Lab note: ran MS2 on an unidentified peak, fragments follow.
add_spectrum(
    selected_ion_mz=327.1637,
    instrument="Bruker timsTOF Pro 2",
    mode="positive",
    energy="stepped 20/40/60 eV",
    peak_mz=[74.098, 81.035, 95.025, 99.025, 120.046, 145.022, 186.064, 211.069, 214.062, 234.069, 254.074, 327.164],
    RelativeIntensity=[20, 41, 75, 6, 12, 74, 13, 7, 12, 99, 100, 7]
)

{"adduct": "[M+H]+", "formula": "C15H20F2N4O2", "rdbe": "7", "smiles": "CCN(CC)C(CNC(=O)c1ccnn1C(F)F)c1ccco1", "name": "N-[2-(diethylamino)-2-(furan-2-yl)ethyl]-1-(difluoromethyl)-1H-pyrazole-5-carboxamide"}
